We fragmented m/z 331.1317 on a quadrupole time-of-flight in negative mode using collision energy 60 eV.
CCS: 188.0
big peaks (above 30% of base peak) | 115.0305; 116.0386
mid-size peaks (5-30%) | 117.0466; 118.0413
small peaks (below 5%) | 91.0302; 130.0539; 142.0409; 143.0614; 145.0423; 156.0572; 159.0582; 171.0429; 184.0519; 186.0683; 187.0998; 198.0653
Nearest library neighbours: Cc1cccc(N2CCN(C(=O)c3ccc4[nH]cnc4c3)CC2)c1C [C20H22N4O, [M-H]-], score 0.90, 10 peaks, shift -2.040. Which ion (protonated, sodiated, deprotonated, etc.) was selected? [M-H]-. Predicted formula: C18H16N6O. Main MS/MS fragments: 130.0539 C8H6N2-, 118.0413 C6H4N3-, 117.0466 C7H5N2-, 116.0386 C7H4N2-, 115.0305 C7H3N2-, 91.0302 C5H3N2-. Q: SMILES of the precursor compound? N#Cc1ccc(N2CCN(C(=O)c3ccc4[nH]cnc4c3)CC2)nc1. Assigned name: 6-[4-(1H-1,3-benzodiazole-5-carbonyl)piperazin-1-yl]pyridine-3-carbonitrile.
